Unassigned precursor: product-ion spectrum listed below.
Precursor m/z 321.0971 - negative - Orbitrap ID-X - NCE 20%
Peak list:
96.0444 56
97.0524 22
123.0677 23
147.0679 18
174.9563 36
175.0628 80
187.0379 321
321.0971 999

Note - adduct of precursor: [M-H]-. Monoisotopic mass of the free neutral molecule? 322.1041. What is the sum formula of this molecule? C15H13F3N4O. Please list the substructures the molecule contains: benzene ring, furan, trifluoromethyl. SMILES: Cc1nc(NCc2ccc(-c3cccc(C(F)(F)F)c3)o2)n[nH]1.
